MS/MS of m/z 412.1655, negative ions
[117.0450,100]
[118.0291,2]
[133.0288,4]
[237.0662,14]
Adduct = [M-H]-
Neutral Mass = 413.1739
Formula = C25H23N3O3
Precursor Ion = C25H22N3O3-
Smiles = CCc1cccc(C)c1NC(=O)COc1ccccc1C(=O)Nc1ccc(C#N)cc1
Instrument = Orbitrap ID-X
Collision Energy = 60% (normalized)
